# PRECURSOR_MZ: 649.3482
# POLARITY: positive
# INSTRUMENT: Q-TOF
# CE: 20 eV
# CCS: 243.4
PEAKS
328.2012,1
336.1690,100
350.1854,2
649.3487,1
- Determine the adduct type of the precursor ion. [2M+Na]+
- Chemical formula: C18H23N3O2
- Major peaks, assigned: 336.1690 C18H23N3NaO2+
